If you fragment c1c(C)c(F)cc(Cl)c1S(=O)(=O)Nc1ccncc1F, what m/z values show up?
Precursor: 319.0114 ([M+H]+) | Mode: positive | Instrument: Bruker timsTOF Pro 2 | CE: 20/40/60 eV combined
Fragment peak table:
{"m_z": [83.0295,85.0325,93.0449,95.0294,107.0294,108.0372,111.0358,112.0436,116.9906,131.0062,143.0064,159.0010,171.0128,174.9974,206.9683,319.0123],
 "RelativeIntensity": [2,48,6,3,12,7,4,82,4,3,27,8,4,5,3,100]}
CCS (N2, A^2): 166.4
